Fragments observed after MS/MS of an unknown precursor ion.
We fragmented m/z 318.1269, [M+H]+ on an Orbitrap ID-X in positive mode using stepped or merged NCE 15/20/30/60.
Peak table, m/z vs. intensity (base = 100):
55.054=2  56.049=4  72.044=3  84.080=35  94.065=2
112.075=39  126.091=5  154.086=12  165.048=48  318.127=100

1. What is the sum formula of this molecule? C16H19N3O2S
2. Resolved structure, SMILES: CC(=O)N1CCC(C(=O)Nc2nc3c(C)cccc3s2)CC1
